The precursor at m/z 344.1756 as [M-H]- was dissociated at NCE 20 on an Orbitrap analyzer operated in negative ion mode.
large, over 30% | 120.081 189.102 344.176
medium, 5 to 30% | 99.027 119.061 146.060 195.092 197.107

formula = C22H23N3O
smiles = Cc1ccc(NC(=O)N2CCn3cccc3C2c2ccccc2)cc1C
